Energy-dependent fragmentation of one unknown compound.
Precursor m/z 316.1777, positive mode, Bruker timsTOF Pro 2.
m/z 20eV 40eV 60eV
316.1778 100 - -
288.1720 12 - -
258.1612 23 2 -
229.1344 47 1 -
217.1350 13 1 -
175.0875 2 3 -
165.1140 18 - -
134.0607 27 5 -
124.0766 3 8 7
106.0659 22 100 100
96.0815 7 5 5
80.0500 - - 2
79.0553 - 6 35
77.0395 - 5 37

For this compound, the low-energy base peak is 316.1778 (C16H22N5O2+) and the high-energy base peak is 106.0659 (C7H8N+).
Question: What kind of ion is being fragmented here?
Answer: [M+H]+
Question: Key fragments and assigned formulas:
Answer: 229.1344 C14H17N2O+; 217.1350 C13H17N2O+; 165.1140 C8H13N4+; 134.0607 C8H8NO+; 106.0659 C7H8N+; 79.0553 C6H7+; 77.0395 C6H5+
Question: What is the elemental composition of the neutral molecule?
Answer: C16H21N5O2
Question: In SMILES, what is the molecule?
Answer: CCc1ccnc(C(=O)N2CCCC(O)(Cn3ccnn3)C2)c1
